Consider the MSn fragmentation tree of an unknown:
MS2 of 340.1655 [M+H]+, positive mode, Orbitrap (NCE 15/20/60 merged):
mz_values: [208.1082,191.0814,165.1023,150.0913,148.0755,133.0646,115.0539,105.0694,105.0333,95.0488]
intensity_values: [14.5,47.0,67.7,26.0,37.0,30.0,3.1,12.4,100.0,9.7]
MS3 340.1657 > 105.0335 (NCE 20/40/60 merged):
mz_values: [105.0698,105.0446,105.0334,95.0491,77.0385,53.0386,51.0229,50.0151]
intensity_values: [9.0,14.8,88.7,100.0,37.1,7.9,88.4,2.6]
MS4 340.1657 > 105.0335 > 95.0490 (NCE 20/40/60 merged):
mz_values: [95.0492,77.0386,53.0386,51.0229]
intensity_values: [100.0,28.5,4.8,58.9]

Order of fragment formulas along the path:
C19H22N3O3+ -(C12H17N3O2)-> C7H5O+
Question: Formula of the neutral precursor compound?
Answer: C19H21N3O3
Question: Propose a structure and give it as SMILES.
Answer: O=C(NCCNC(=O)c1ccccc1)NC1c2ccccc2CC1O
